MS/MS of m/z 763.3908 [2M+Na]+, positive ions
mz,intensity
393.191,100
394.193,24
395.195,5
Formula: C20H26N4O3
Precursor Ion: C40H52N8NaO6+
Fragments: 393.191 C20H26N4NaO3+
Rdbe: 10
Instrument: Bruker timsTOF Pro 2
Collision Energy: 20 eV
Ccs: 265.2
